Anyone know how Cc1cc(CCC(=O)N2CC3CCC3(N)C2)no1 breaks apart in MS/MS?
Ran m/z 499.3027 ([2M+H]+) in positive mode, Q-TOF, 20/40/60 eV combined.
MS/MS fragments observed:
strong (>30%)	250.1561 [C13H20N3O2+]
medium (5-30%)	138.0556 [C7H8NO2+],232.1455 [C13H18N3O+],233.1286 [C13H17N2O2+]
weak (<5%)	110.0610 [C6H8NO+]
CCS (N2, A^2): 214.3
